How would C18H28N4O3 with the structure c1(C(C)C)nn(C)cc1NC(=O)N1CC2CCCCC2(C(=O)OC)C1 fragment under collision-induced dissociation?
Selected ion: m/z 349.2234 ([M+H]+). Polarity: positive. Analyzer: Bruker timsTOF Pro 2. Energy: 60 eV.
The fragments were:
- 69.0456 [40] C3H5N2+
- 79.0548 [27] C6H7+
- 81.0458 [96] C4H5N2+
- 82.0531 [49] C4H6N2+
- 95.0860 [121] C7H11+
- 96.0561 [80] C4H6N3+
- 97.0403 [37]
- 107.0247 [35] C5H3N2O+
- 124.0511 [1000] C5H6N3O+
- 124.1128 [117] C8H14N+
- 150.0670 [36] C7H8N3O+
- 166.0981 [209] C8H12N3O+
CCS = 194.2
